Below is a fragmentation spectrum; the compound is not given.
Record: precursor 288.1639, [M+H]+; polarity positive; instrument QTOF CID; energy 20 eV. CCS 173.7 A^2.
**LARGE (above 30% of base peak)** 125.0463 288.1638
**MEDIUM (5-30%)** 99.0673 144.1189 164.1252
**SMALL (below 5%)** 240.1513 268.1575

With [M+H]+ as the ion type, we get M = 288.1639 - 1.0073 = 287.1566.
Note: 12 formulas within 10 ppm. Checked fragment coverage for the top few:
C12H19F2N5O +3.0 ppm, 100%
C12H22FN5S -4.8 ppm, 24%
C15H18FN5 +7.0 ppm, 28%
C11H21N5O4 -9.5 ppm, 82%
The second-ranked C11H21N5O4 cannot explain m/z 144.1189, whereas C12H19F2N5O assigns it as C8H15FN+.
Record: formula C12H19F2N5O; mass accuracy +3.0 ppm; RDBE 5; chosen by fragment support.
Given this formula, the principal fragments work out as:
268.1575 C12H19FN5O+, loss of hydrogen fluoride (FH)
164.1252 C8H16F2N+, loss of C4H4N4O
144.1189 C8H15FN+, loss of C4H5FN4O
125.0463 C4H5N4O+, loss of C8H15F2N
99.0673 C3H7N4+, loss of C9H13F2NO
Suggested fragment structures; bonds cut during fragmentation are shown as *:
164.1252 *NCCC1CCC(F)(F)CC1
125.0463 *C(=O)Nc1cnnn1C
99.0673 *Nc1cnnn1C
Identified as C1(CCNC(=O)Nc2cnnn2C)CCC(F)(F)CC1 (molecular formula C12H19F2N5O).
